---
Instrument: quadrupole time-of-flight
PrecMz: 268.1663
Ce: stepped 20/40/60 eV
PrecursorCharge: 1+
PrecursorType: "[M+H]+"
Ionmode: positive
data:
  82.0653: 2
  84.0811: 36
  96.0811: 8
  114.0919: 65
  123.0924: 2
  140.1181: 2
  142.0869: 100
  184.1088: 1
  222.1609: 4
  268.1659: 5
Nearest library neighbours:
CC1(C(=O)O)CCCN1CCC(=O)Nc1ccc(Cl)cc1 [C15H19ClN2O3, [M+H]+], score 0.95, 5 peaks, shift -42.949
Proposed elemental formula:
C13H21N3O3
Write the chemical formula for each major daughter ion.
222.1609 C12H20N3O+; 142.0869 C7H12NO2+; 114.0919 C6H12NO+; 96.0811 C6H10N+; 84.0811 C5H10N+
From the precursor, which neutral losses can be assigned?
CH2O2 (formic acid (or H2O + CO)) to 222.1609
What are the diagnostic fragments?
84.0811 = tetrahydropyridinium (piperidine type)
SMILES:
CCCCc1nc(CN2CCCCC2C(=O)O)no1
